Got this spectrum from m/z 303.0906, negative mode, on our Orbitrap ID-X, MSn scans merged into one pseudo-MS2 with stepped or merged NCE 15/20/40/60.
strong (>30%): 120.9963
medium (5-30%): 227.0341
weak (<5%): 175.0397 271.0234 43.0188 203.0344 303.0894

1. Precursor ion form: [M-H]-
2. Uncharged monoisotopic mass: 304.0981
3. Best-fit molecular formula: C13H20O6S
4. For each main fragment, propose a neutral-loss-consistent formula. 120.9963 C3H5O3S-
5. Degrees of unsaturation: 4
6. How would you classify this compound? Fatty acids and conjugates
7. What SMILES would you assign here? OC(CSC1CCC(=O)OC(C)CCC(=O)C1)C(=O)O
